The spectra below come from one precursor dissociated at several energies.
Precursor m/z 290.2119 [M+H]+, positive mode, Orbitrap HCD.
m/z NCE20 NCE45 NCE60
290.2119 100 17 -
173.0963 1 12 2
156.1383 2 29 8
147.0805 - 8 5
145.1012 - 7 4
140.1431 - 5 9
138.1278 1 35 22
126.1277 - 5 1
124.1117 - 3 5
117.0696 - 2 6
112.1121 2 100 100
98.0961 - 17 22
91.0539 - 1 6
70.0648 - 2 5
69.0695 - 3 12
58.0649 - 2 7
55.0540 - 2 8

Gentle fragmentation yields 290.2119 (C18H28NO2+) as the main ion, while stronger fragmentation makes 112.1121 (C7H14N+) the main ion.
1. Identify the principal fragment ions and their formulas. 173.0963 C12H13O+; 156.1383 C9H18NO+; 138.1278 C9H16N+; 112.1121 C7H14N+; 98.0961 C6H12N+; 69.0695 C5H9+
2. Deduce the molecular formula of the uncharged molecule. C18H27NO2
3. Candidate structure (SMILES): c1cc(OCC(O)CN2CCCC(C)C2)cc2c1CCC2
